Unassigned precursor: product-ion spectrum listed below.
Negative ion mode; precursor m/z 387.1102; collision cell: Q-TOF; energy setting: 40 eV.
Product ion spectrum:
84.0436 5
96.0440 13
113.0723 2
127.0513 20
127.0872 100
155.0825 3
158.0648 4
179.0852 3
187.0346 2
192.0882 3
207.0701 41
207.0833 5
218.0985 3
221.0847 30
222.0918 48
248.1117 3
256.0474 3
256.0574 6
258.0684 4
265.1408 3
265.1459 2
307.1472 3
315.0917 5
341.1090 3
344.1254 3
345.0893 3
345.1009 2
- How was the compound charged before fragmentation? [M-H]-
- Monoisotopic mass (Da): 388.1190
- Which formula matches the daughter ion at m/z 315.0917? C17H16ClN2O2-
- Seeing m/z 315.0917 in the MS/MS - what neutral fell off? C3H4O2
- Neutral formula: C20H21ClN2O4
- What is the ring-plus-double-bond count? 11
- Output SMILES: CC(=O)NCCN(C(=O)c1cc(-c2ccccc2)ccc1Cl)C(C)C(=O)O
